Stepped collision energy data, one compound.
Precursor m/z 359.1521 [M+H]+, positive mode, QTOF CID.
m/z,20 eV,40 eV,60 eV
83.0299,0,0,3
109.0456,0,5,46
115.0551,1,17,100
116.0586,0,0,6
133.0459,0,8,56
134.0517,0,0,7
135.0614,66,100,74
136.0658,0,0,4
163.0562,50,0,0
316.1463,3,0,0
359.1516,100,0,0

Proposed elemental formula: C18H19FN4O3. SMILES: Nc1nnc(C23COCC2CN(C(=O)C2(c4ccccc4F)CC2)C3)o1.
